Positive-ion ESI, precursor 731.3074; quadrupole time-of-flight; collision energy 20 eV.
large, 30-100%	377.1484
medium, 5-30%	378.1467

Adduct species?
[2M+Na]+
State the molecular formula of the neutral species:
C20H22N2O4
